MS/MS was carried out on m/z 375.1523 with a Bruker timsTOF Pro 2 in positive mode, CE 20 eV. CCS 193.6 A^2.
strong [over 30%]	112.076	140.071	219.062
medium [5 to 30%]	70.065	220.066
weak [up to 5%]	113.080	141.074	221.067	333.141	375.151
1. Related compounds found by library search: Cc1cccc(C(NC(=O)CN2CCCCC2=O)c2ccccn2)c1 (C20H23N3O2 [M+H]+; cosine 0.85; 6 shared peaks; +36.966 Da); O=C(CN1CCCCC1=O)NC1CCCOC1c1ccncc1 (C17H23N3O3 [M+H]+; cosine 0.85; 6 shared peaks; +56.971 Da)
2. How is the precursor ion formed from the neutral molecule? [M+H]+
3. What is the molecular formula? C20H20F2N2O3
4. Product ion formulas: 219.062 C13H9F2O+, 140.071 C7H10NO2+, 112.076 C6H10NO+, 70.065 C4H8N+
5. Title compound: (2R)-1-acetyl-N-{[3-fluoro-4-(2-fluorophenoxy)phenyl]methyl}pyrrolidine-2-carboxamide
6. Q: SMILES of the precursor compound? CC(=O)N1CCCC1C(=O)NCc1ccc(Oc2ccccc2F)c(F)c1
